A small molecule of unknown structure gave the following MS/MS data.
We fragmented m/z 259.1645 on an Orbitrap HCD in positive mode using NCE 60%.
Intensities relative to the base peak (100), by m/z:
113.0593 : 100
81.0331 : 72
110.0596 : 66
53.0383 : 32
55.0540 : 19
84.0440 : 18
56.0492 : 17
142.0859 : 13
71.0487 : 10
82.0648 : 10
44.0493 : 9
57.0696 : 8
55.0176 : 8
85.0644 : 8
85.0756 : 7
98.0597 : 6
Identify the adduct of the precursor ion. [M+H]+. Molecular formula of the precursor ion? C12H23N2O4+. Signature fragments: 57.0696 = butyl cation. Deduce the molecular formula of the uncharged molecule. C12H22N2O4. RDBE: 3. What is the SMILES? COC(=O)C1CNCCC1NC(=O)OC(C)(C)C. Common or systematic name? trans-4-Boc-Amino-piperidine-3-carboxylic acid methyl ester.
